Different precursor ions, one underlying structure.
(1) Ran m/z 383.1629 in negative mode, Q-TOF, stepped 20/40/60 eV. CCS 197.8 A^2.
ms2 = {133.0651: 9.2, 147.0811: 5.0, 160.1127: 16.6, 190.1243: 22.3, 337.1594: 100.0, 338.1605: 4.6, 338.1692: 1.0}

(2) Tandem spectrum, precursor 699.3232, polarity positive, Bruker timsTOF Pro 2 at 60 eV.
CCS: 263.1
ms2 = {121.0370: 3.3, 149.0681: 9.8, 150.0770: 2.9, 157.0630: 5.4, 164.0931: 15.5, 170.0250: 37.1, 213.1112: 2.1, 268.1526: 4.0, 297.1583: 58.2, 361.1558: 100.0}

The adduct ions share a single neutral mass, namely 338.1647 from 383.1629 as [M+HCOO]-; 338.1670 from 699.3232 as [2M+Na]+.
1. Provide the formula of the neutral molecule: C17H26N2O3S
2. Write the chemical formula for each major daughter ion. from the [2M+Na]+ precursor, 361.1558 C17H26N2NaO3S+, 170.0250 C5H9NNaO2S+, 157.0630 C9H10NaO+, 149.0681 C6H10N2NaO+, 121.0370 C4H6N2NaO+
3. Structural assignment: CCc1ccc(C2CN(C(=O)NC(C)CS(C)=O)CCO2)cc1
